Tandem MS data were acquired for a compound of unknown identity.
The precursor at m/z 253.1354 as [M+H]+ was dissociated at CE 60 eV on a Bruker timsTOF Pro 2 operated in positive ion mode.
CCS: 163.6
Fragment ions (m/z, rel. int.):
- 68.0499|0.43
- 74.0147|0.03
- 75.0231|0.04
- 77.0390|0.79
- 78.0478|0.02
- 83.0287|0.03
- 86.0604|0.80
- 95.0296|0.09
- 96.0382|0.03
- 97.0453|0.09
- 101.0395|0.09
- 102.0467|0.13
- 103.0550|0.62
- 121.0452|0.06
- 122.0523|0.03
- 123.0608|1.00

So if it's [M+H]+, the molecule itself is 253.1354 - 1.0073 = 252.1281 Da.
Mass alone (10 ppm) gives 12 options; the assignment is C13H17FN2O2, error +2.8 ppm, RDBE 6.
Consistent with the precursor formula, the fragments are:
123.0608 C8H8F+, loss of C5H10N2O2
102.0467 C8H6+, loss of C5H12FN2O2
97.0453 C6H6F+, loss of C7H12N2O2
95.0296 C6H4F+, loss of C7H14N2O2
86.0604 C4H8NO+, loss of C9H10FNO
77.0390 C6H5+, loss of C7H13FN2O2; phenyl
68.0499 C4H6N+, loss of C9H12FNO2
Annotation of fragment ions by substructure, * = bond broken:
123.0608 *Cc1ccc(C)c(F)c1
102.0467 *Cc1ccc(C)c(*)c1
97.0453 *c1ccc(*)c(F)c1
95.0296 *c1ccc(*)c(F)c1
These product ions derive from Cc1ccc(CNC(=O)C2CC(O)CN2)cc1F, molecular formula C13H17FN2O2.
